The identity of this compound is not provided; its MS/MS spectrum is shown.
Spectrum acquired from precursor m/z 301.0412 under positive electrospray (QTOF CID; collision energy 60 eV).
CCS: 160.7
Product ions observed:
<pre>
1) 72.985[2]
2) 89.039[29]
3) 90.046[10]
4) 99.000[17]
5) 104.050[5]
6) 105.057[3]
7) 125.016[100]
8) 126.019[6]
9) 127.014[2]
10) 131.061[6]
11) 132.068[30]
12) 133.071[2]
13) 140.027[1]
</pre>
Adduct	[M+H]+
Formula	C12H13ClN2O3S
Smiles	CS(=O)(=O)CCc1nc(Cc2ccccc2Cl)no1
